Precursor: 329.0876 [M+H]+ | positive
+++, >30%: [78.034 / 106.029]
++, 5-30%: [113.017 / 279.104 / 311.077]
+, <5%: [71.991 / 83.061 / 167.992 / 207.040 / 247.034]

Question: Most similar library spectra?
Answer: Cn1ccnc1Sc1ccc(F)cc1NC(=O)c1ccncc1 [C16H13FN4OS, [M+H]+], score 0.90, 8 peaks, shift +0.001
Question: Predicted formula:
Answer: C16H13FN4OS
Question: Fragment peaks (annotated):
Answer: 311.077 C16H12FN4S+; 113.017 C4H5N2S+; 106.029 C6H4NO+; 78.034 C5H4N+
Question: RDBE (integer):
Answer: 12
Question: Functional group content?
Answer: amide, benzene ring, pyridine, imidazole, aryl fluoride
Question: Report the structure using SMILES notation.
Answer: Cn1ccnc1Sc1ccc(F)cc1NC(=O)c1cccnc1
Question: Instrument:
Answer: Bruker timsTOF Pro 2
Question: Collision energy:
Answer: 40 eV
Question: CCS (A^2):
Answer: 173.7
